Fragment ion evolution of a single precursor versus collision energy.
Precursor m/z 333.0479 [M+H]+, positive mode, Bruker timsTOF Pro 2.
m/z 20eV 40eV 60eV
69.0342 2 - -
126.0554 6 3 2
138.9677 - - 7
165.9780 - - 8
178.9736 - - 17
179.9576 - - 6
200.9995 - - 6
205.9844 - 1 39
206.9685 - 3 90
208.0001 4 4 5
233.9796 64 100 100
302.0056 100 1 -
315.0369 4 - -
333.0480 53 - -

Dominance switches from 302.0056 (C13H8N3O2S2+) to 233.9796 (C9H4N3OS2+) across the collision energy range.
Which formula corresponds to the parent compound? C14H12N4O2S2
Compound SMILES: CNC(=O)C1(C(=O)Nc2nc3ccc4scnc4c3s2)CC1
